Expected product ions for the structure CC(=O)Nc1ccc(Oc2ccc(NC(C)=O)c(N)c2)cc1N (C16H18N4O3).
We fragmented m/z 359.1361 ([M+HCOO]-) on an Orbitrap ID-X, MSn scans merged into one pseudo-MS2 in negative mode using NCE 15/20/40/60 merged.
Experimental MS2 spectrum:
Peak m/z & Relative intensity & Ion \\
44.998 & 16 &  \\
121.040 & 13 & C6H5N2O- \\
122.048 & 48 & C6H6N2O- \\
124.040 & 4 &  \\
165.066 & 9 & C8H9N2O2- \\
229.108 & 100 &  \\
271.119 & 82 & C14H15N4O2- \\
313.129 & 51 & C16H17N4O3- \\
